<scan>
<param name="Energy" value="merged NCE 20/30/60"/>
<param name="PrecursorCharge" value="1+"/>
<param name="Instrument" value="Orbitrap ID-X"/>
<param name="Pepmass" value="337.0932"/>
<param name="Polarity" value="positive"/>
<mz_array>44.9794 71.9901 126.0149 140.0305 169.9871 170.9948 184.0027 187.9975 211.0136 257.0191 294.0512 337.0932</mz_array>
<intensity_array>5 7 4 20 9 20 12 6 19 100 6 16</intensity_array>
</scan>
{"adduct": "[M+H]+", "candidate_formulas": "C17H12N4O4 (+0.2 ppm), C15H14F2N4OS (+0.8 ppm), C12H15F3N4O2S (-2.6 ppm), C13H21Cl2F3O2 (-3.4 ppm); 48 CHNOPSFCl formulas within 5 ppm", "formula": "C15H14F2N4OS", "precursor_ion": "C15H15F2N4OS+", "smiles": "c1c(F)cc(F)cc1Nc1nc(C(=O)N(C)CC(C)C#N)cs1"}
